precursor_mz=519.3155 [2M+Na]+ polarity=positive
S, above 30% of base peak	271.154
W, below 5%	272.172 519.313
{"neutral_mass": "248.1637", "formula": "C13H20N4O", "fragments": "271.154 C13H20N4NaO+", "instrument": "Bruker timsTOF Pro 2", "collision_energy": "20 eV", "ccs": "237.0"}
